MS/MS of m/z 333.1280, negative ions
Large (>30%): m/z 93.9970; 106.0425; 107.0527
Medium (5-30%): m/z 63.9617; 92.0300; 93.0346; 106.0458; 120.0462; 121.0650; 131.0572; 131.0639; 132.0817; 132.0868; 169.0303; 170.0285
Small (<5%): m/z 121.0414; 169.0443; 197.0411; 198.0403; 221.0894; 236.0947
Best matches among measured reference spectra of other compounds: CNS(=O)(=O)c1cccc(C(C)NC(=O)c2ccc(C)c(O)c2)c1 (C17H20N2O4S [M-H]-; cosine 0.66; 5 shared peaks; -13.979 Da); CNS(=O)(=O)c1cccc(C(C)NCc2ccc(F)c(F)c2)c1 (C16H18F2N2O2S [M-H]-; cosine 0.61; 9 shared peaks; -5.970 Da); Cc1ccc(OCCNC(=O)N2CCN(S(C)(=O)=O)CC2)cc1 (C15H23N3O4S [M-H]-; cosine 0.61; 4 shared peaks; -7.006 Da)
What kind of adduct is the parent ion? [M-H]-
Deduce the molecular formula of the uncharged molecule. C17H22N2O3S
Precursor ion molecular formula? C17H21N2O3S-
Exercise: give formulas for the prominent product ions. 132.0817 C9H10N-; 106.0425 C7H6O-; 93.9970 CH4NO2S-
Annotation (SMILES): CNS(=O)(=O)c1cccc(C(C)NCc2cccc(OC)c2)c1
Can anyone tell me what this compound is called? 3-(1-{[(3-methoxyphenyl)methyl]amino}ethyl)-N-methylbenzene-1-sulfonamide
MS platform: Bruker timsTOF Pro 2
Collision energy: 60 eV
Collision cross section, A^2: 178.4
